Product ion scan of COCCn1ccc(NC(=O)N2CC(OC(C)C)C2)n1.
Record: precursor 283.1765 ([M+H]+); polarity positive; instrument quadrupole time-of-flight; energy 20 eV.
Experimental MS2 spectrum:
tall (>30%)	116.1074 [C6H14NO+]; 168.0772 [C7H10N3O2+]; 283.1769 [C13H23N4O3+]
medium (5-30%)	136.0510 [C6H6N3O+]
CCS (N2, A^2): 170.5
